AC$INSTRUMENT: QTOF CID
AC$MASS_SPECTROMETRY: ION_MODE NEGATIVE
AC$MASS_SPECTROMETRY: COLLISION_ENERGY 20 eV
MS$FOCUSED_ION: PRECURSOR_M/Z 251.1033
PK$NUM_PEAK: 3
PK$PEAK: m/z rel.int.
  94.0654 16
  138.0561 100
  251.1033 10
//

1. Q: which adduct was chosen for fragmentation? [M-H]-
2. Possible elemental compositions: C12H16N2O4 (-1.7 ppm), C10H15F3N2O2 (+8.0 ppm), C11H21ClO4 (-9.0 ppm), C10H21FN2S2 (-9.7 ppm); 16 CHNOPSFCl formulas within 10 ppm
3. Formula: C12H16N2O4
4. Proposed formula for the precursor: C12H15N2O4-
5. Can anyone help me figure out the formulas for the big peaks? 94.0654 C6H8N-
6. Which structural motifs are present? carboxylic acid; amide; morpholine
7. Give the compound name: 4-(1,5-dimethyl-1H-pyrrole-2-carbonyl)morpholine-3-carboxylic acid
8. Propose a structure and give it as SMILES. C1(C(=O)O)COCCN1C(=O)c1ccc(C)n1C
